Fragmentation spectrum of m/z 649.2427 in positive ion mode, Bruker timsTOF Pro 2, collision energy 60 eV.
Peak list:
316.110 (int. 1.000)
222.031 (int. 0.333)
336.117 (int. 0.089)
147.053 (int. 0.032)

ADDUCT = [2M+Na]+
FORMULA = C14H20FN3O2S
PRECURSOR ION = C28H40F2N6NaO4S2+
SMILES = C(c1nnc(SCC2(F)CCCCC2)o1)N1CCCC1=O
NAME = 1-[(5-{[(1-fluorocyclohexyl)methyl]sulfanyl}-1,3,4-oxadiazol-2-yl)methyl]pyrrolidin-2-one
